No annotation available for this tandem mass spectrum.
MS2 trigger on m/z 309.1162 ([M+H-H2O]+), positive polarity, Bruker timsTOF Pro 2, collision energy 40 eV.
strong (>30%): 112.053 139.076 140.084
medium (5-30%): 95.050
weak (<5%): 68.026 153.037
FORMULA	C16H22O5S
NAME	2-hydroxyethyl 1-(3,4-dimethylbenzenesulfonyl)cyclopentane-1-carboxylate
SMILES	Cc1ccc(S(=O)(=O)C2(C(=O)OCCO)CCCC2)cc1C
